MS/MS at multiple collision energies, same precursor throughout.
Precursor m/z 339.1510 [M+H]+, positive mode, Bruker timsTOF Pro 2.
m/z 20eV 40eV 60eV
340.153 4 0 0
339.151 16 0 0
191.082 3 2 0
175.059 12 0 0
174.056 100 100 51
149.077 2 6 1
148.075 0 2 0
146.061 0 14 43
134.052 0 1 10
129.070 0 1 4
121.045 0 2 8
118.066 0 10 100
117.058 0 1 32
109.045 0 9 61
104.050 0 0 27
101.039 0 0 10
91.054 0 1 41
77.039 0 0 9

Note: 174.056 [C10H8NO2+] is the top peak at low CE, replaced by 118.066 [C8H8N+] once the energy is high.
Question: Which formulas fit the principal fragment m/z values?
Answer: 174.056 C10H8NO2+, 118.066 C8H8N+, 117.058 C8H7N+, 109.045 C7H6F+, 104.050 C7H6N+, 91.054 C7H7+
Question: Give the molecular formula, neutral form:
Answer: C20H19FN2O2
Question: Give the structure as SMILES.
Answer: O=C1CCc2cc(C(=O)NCC3(c4cccc(F)c4)CC3)ccc2N1
Question: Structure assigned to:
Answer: N-{[1-(3-fluorophenyl)cyclopropyl]methyl}-2-oxo-1,2,3,4-tetrahydroquinoline-6-carboxamide
